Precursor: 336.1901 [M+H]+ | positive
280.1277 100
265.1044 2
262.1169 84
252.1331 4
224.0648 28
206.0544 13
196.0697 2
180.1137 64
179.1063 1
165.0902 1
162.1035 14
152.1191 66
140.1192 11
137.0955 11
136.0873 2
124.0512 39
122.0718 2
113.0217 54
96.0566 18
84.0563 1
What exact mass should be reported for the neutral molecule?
335.1821
Molecular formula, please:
C15H24F3N3O2
Which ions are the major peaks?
280.1277 C11H17F3N3O2+, 262.1169 C11H15F3N3O+, 252.1331 C10H17F3N3O+, 224.0648 C7H9F3N3O2+, 206.0544 C7H7F3N3O+, 140.1192 C7H14N3+, 113.0217 C3H4F3O+
Which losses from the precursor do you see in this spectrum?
C4H8 (butene) to 280.1277
Ring/double-bond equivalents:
4
What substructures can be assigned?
amide, pyrazole, trifluoromethyl
Proposed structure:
CC(C)(C)c1cc(NC(=O)COCC(F)(F)F)n(C(C)(C)C)n1
Instrument:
Bruker timsTOF Pro 2
Energy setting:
40 eV
Collision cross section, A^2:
178.0
